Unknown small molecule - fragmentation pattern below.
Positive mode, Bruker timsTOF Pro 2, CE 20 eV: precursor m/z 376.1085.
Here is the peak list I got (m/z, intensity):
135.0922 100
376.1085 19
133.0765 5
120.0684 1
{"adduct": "[M+H]+", "formula": "C16H17N5O4S", "smiles": "Cn1ccnc1C(NS(=O)(=O)c1ccc2[nH]c(=O)[nH]c(=O)c2c1)C1CC1", "name": "N-[cyclopropyl(1-methyl-1H-imidazol-2-yl)methyl]-2,4-dioxo-1,2,3,4-tetrahydroquinazoline-6-sulfonamide"}
